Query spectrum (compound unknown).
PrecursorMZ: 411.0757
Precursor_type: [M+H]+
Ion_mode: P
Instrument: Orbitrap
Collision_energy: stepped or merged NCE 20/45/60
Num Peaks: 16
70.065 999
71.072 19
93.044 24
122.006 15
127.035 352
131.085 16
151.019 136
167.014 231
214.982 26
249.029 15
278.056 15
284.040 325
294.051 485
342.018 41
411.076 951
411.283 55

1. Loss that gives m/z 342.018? C4H7N
2. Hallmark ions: 70.065 = pyrrolinium (proline/pyrrolidine immonium)
3. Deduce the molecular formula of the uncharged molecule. C17H16F2N4O2S2
4. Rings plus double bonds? 11
5. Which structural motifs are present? sulfonamide; thioether; benzene ring; pyridine; pyrrolidine; aryl fluoride
6. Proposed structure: O=S(=O)(c1cccn2c(SCc3cc(F)cc(F)c3)nnc12)N1CCCC1
7. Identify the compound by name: 1-[(3-{[(3,5-DIFLUOROPHENYL)METHYL]SULFANYL}-[1,2,4]TRIAZOLO[4,3-A]PYRIDIN-8-YL)SULFONYL]PYRROLIDINE
